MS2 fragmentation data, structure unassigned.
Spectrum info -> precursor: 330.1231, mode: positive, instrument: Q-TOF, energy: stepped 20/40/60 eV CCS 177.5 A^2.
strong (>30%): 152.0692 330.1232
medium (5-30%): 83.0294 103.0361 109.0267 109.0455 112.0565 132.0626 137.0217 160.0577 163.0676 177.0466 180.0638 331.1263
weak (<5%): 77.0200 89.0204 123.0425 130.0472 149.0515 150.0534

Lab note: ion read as [M+H]+, so M = 330.1231 - 1.0073 = 329.1158 Da.
Mass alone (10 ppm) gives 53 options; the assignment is C15H15F4N3O, error +2.1 ppm, RDBE 8.
Proposed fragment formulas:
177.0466 C9H6FN2O+, loss of C6H10F3N
152.0692 C6H9F3N+, loss of C9H7FN2O
132.0626 C6H8F2N+, loss of C9H8F2N2O
109.0267 C4H4F3+, loss of C11H12FN3O
103.0361 C5H5F2+, loss of C10H11F2N3O
The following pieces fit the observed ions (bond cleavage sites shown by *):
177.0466 *c1nc(-c2ccc(C)c(F)c2)no1
152.0692 *C1CN(C)CC1C(F)(F)F
Solution: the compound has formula C15H15F4N3O and SMILES Cc1ccc(-c2noc(C3CN(C)CC3C(F)(F)F)n2)cc1F.
